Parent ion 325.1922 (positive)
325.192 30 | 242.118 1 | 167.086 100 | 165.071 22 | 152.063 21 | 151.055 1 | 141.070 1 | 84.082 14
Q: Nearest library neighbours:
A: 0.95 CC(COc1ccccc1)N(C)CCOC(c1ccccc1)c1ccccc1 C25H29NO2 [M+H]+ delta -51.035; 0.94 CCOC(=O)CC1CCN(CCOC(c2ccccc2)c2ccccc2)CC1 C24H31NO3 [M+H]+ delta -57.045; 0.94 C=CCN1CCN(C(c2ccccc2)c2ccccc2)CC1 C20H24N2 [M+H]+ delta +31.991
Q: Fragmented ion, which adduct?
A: [M+H]+
Q: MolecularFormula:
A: C20H24N2O2
Q: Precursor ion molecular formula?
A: C20H25N2O2+
Q: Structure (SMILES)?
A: c1ccccc1C(NC(=O)COC1CCNCC1)c1ccccc1
Q: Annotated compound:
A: N-(diphenylmethyl)-2-(piperidin-4-yloxy)acetamide
Q: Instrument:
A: Bruker timsTOF Pro 2
Q: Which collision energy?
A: stepped 20/40/60 eV
Q: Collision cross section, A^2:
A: 184.1
